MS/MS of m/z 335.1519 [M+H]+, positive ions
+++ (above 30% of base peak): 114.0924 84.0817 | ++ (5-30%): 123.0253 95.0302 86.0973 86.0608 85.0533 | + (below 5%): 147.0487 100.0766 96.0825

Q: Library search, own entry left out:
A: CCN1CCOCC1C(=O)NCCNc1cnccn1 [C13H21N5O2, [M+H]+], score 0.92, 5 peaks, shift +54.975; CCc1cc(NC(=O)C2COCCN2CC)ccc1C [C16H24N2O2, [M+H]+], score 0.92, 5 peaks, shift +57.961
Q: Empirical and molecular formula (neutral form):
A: C16H19FN4O3
Q: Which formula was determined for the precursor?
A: C16H20FN4O3+
Q: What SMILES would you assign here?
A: CCN1CCOC(C(=O)NCc2noc(-c3ccccc3F)n2)C1
Q: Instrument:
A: Bruker timsTOF Pro 2
Q: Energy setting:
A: 60 eV
Q: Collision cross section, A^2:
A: 178.3
